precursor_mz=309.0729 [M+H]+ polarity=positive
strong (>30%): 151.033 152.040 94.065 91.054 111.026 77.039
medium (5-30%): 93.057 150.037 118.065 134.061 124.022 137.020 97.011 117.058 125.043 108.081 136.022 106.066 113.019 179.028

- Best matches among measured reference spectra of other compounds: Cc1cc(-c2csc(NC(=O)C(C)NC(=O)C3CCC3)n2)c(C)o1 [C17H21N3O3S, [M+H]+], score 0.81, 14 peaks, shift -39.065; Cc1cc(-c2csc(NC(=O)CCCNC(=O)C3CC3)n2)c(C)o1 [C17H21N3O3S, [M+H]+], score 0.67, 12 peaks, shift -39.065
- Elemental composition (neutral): C14H16N2O2S2
- double_bond_equivalents: 8
- Record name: N-[4-(2,5-dimethylfuran-3-yl)-1,3-thiazol-2-yl]-2-(prop-2-en-1-ylsulfanyl)acetamide
- Deduced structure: C(C=C)SCC(=O)Nc1nc(-c2cc(C)oc2C)cs1
- MS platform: Bruker timsTOF Pro 2
- Which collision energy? 60 eV
- CCS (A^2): 172.3
